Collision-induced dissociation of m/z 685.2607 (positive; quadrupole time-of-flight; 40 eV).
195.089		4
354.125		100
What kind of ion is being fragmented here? [2M+Na]+
Neutral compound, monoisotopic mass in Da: 331.1354
Determine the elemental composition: C17H21N3O2S
Any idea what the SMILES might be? Cc1cc(C)cc(-n2ccnc2SCC(=O)N2CCOCC2)c1
